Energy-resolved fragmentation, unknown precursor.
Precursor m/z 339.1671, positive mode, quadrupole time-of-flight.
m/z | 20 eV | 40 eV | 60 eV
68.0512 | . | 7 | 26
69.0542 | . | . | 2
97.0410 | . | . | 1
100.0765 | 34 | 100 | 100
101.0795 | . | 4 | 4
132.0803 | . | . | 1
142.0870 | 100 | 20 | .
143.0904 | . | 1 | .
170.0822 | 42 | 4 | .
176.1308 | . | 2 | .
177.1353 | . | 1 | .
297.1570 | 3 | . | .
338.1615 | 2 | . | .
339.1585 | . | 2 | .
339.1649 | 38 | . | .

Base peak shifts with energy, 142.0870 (C7H12NO2+) first, then 100.0765 (C5H10NO+) at the top of the ramp.
Question: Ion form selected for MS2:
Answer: [M+H]+
Question: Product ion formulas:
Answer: 170.0822 C8H12NO3+, 142.0870 C7H12NO2+, 100.0765 C5H10NO+, 68.0512 C4H6N+
Question: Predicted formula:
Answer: C15H22N4O5
Question: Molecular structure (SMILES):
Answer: COC1CC(C(=O)N2CC(OCc3nc(C)no3)C2)N(C(C)=O)C1
